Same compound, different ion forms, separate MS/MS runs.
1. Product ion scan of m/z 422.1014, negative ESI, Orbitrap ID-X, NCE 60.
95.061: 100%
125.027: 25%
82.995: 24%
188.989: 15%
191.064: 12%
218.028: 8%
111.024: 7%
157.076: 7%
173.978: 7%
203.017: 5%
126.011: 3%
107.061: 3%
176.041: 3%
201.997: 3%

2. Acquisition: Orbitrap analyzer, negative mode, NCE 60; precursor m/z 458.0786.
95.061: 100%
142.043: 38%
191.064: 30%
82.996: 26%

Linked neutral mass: 423.1087 from 422.1014 as [M-H]-, 423.1092 from 458.0786 as [M+Cl]-
Formula	C19H22FN3O3S2
Fragments	from the [M-H]- precursor, 82.995 C4H3S-
Smiles	CCOc1ccc(S(=O)(=O)NCC(c2ccsc2)n2nc(C)cc2C)cc1F
